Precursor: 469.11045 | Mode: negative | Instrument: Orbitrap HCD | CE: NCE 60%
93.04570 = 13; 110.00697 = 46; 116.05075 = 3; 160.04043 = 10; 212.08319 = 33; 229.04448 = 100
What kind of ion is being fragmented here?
[M+Cl]-
Formula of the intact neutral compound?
C23H22N4O3S
Degrees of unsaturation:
15
Connectivity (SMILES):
C(NC(=O)c1ccccc1)C(=O)NCCSc1ccc(C(=O)Nc2ccccc2)cn1
So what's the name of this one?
N-PHENYL-6-({2-[2-(PHENYLFORMAMIDO)ACETAMIDO]ETHYL}SULFANYL)PYRIDINE-3-CARBOXAMIDE
